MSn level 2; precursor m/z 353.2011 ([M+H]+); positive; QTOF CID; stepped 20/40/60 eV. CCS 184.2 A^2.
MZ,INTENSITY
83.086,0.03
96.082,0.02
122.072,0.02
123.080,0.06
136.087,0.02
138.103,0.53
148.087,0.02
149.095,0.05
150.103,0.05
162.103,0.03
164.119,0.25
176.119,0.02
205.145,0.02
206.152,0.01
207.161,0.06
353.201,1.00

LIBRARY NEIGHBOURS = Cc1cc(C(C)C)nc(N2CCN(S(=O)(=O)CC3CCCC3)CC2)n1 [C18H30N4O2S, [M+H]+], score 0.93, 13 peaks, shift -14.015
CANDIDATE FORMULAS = C25H24N2 (-0.4 ppm), C17H28N4O2S (+1.5 ppm), C16H32O6S (+5.3 ppm); 37 CHNOPSFCl formulas within 10 ppm
FORMULA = C17H28N4O2S
FRAGMENTS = 207.161 C11H19N4+, 164.119 C9H14N3+, 162.103 C9H12N3+, 150.103 C8H12N3+, 138.103 C7H12N3+
GROUPS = sulfonamide, piperazine, pyrimidine
SMILES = CC(C)c1ccnc(N2CCN(S(=O)(=O)CC3CCCC3)CC2)n1
